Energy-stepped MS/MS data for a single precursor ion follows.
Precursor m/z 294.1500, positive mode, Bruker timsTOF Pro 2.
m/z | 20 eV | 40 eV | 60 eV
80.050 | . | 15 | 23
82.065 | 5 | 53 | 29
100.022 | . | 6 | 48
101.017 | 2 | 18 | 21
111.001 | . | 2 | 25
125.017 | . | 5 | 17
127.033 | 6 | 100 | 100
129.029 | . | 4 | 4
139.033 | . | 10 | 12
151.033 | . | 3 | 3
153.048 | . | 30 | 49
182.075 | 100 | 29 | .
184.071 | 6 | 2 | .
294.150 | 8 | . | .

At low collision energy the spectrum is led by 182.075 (C8H12N3S+); at high energy, 127.033 (C5H7N2S+) takes over.
ADDUCT	[M+H]+
FRAGMENTS	182.075 C8H12N3S+; 153.048 C7H9N2S+; 139.033 C6H7N2S+; 127.033 C5H7N2S+; 125.017 C5H5N2S+; 111.001 C4H3N2S+; 101.017 C3H5N2S+; 82.065 C5H8N+
FORMULA	C12H19N7S
SMILES	CCCn1nnnc1CN1CCN(c2nccs2)CC1
NAME	1-[(1-propyl-1H-1,2,3,4-tetrazol-5-yl)methyl]-4-(1,3-thiazol-2-yl)piperazine
